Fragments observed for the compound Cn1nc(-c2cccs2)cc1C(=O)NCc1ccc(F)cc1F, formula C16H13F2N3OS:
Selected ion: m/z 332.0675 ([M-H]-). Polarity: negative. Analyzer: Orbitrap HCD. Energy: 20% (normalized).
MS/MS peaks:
m/z;intensité;attribution
54.034;6;
107.991;24;
120.025;39;C7H3FN-
138.035;9;
148.020;16;
163.033;89;C8H7N2S-
168.026;37;
207.023;6;
255.039;5;
257.055;45;
282.049;3;
284.066;40;C15H11FN3S-
297.037;15;C15H8FN3OS-
312.061;100;C16H11FN3OS-
332.067;70;C16H12F2N3OS-
